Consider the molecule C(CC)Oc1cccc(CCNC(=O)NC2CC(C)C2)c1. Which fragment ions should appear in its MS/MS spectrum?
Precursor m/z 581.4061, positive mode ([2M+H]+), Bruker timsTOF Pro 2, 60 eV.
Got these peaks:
mz_array: [121.065,163.113,180.139,107.049]
intensity_array: [1000,832,120,21]
ann: ["C8H9O+","C11H15O+","C11H18NO+","C7H7O+"]
Collision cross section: 253.3
